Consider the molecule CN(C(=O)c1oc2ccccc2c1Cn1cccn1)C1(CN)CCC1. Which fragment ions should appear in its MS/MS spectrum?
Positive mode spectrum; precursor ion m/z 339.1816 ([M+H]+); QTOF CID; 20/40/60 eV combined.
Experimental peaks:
84.0815 17 C5H10N+
98.0970 11 C6H12N+
159.0448 33 C10H7O2+
174.0558 14 C10H8NO2+
253.1342 14 C16H17N2O+
271.1453 15 C16H19N2O2+
321.1718 100 C19H21N4O+
339.1831 41 C19H23N4O2+
Collision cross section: 178.7
